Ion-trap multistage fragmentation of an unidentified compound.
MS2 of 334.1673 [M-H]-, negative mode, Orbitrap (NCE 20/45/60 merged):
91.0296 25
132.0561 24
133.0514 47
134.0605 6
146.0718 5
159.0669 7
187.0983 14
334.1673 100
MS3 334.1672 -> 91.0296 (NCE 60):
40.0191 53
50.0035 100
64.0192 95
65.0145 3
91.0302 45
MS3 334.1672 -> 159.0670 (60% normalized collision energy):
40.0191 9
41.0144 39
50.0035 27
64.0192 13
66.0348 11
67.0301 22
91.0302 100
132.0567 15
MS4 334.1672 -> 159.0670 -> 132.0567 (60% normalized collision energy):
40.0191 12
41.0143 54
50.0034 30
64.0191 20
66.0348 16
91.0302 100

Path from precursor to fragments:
C19H20N5O- -(C11H13NO)-> C8H7N4- -(CHN)-> C7H6N3-
Formula: C19H21N5O
Smiles: Cc1ccc(C(=O)N2CCC(Nc3ncnn4cccc34)CC2)cc1
